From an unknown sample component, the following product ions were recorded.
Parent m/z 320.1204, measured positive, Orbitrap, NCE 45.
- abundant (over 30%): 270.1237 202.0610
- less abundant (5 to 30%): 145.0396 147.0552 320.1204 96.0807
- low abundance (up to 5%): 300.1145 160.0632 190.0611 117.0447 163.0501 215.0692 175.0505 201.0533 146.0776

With [M+H]+ as the ion type, we get M = 320.1204 - 1.0073 = 319.1131.
Formula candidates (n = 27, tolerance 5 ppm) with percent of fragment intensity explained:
C16H15F2N3O2 -0.3 ppm, 100%
C7H17F3N7O2P -0.7 ppm, 98%
C8H17ClF3N7O -1.2 ppm, 81%
C11H13N9O3 -3.2 ppm, 52%
Taking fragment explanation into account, C16H15F2N3O2 ranks highest (-0.3 ppm; RDBE 10).
How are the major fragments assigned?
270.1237 C15H16N3O2+, loss of CF2
202.0610 C10H8N3O2+, loss of C6H8F2
147.0552 C8H7N2O+, loss of C8H9F2NO
145.0396 C8H5N2O+, loss of C8H11F2NO
96.0807 C6H10N+, loss of C10H6F2N2O2
Confirmed: O=C(c1cc2ccncc2c(=O)[nH]1)N1CCC2(CC1)CC2(F)F (C16H15F2N3O2).
